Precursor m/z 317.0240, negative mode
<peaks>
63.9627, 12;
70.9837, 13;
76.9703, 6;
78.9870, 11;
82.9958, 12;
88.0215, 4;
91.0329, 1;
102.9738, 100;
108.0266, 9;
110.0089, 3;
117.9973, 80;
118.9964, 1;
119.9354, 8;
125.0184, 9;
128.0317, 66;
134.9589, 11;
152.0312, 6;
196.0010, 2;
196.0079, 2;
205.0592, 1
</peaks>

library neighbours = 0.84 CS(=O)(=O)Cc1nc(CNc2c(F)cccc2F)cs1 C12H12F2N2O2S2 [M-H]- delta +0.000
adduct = [M-H]-
formula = C12H12F2N2O2S2
groups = sulfone; aniline nitrogen; benzene ring; thiazole; aryl fluoride
smiles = CS(=O)(=O)Cc1nc(CNc2ccc(F)c(F)c2)cs1
instrument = Bruker timsTOF Pro 2
collision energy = 60 eV
ccs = 171.4
